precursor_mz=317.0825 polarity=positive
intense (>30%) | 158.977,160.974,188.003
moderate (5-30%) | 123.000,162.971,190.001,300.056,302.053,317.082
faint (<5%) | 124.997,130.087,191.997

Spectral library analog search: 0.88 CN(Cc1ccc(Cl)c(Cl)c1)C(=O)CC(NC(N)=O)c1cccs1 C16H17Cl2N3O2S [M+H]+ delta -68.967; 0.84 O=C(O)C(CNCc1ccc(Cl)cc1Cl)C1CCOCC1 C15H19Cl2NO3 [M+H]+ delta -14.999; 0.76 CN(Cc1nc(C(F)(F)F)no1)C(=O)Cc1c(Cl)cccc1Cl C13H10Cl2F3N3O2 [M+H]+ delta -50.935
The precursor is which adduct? [M+H]+
Q: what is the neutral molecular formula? C14H18Cl2N2O2
Best-matching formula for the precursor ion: C14H19Cl2N2O2+
Main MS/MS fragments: 300.056 C14H16Cl2NO2+, 188.003 C8H8Cl2N+, 158.977 C7H5Cl2+, 130.087 C6H12NO2+, 123.000 C7H4Cl+
Putative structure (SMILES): NC(=O)C1(CNCc2cc(Cl)cc(Cl)c2)CCOCC1
MS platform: Bruker timsTOF Pro 2
Energy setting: stepped 20/40/60 eV
Collision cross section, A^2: 175.2
